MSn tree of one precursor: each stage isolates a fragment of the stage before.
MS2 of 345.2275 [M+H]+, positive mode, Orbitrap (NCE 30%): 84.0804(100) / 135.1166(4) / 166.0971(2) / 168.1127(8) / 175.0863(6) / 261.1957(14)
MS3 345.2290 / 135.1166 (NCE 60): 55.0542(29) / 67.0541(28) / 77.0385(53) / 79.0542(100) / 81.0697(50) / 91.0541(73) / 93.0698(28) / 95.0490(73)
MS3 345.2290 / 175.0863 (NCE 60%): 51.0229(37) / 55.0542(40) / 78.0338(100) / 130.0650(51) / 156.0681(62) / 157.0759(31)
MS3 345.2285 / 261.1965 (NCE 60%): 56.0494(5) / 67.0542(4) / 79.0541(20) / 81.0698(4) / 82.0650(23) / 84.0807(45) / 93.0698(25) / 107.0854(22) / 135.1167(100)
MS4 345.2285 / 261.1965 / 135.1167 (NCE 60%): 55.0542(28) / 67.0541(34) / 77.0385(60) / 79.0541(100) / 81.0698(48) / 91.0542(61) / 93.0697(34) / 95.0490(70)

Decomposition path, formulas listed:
C19H29N4O2+, minus C9H14N4O2 gives C10H15+
C19H29N4O2+, minus C9H18N2O gives C10H11N2O+
C19H29N4O2+, minus C3H4N2O gives C16H25N2O+, minus C6H10N2O gives C10H15+
formula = C19H28N4O2
smiles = Cc1noc(C2CCCCN2C(=O)NC2CC3CC2C2CCCC32)n1
